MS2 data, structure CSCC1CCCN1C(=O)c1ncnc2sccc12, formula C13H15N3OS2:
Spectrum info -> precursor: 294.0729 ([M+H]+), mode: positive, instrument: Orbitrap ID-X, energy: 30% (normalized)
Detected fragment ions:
61.0106 2 C2H5S+
67.0541 46 C5H7+
135.0012 6 C6H3N2S+
192.0226 100 C8H6N3OS+
246.0696 10 C12H12N3OS+
